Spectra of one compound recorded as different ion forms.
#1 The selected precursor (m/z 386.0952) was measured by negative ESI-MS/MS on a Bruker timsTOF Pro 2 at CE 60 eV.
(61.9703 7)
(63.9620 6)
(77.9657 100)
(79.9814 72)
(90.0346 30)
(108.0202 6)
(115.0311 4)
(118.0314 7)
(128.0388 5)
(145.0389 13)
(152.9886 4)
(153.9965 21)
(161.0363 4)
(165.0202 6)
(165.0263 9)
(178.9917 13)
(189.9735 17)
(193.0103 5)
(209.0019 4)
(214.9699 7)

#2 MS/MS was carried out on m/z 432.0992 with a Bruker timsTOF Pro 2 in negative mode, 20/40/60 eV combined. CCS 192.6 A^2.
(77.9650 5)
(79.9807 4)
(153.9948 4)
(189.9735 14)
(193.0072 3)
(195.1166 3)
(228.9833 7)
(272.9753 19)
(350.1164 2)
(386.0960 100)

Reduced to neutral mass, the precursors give 387.1025 from 386.0952 as [M-H]-; 387.1010 from 432.0992 as [M+HCOO]-.
Formula	C16H22ClN3O4S
Fragments	from the [M+HCOO]- precursor, 386.0960 C16H21ClN3O4S-, 272.9753 C9H6ClN2O4S-, 228.9833 C8H6ClN2O2S-, 189.9735 C6H5ClNO2S-, 77.9650 NO2S-
Smiles	CN(C(=O)CNC(=O)c1ccc(Cl)c(S(N)(=O)=O)c1)C1CCCCC1
Name	2-[(4-chloro-3-sulfamoylphenyl)formamido]-N-cyclohexyl-N-methylacetamide
